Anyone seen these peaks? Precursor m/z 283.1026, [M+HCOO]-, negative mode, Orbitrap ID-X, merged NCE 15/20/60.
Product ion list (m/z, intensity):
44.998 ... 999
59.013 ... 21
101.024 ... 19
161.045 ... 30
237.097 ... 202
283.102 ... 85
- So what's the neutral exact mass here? 238.1053
- Calculated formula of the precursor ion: C10H19O9-
- What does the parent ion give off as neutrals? CH2O2 (formic acid from the adduct) to 237.097
- Anyone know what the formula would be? C9H18O7
- Inferred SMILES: CC(O)COC1OC(CO)C(O)C(O)C1O
